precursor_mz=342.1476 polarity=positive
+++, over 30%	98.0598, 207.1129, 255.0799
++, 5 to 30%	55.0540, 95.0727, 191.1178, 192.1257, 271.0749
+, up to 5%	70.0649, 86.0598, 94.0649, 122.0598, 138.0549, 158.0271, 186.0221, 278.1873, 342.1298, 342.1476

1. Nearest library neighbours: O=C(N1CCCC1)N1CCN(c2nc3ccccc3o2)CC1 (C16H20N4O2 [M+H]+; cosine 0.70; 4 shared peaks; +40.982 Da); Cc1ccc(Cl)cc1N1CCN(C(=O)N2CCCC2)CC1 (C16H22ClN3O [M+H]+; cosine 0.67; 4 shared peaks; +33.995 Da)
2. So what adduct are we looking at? [M+H]+
3. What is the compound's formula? C15H23N3O4S
4. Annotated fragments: 271.0749 C11H15N2O4S+; 255.0799 C11H15N2O3S+; 98.0598 C5H8NO+
5. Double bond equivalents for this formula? 6
6. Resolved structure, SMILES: Cc1c(S(=O)(=O)N2CCOCC2)cc(C(=O)N2CCCC2)n1C
7. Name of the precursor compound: 4-{[1,2-DIMETHYL-5-(PYRROLIDINE-1-CARBONYL)-1H-PYRROL-3-YL]SULFONYL}MORPHOLINE
8. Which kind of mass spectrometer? Orbitrap ID-X
9. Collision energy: NCE 30
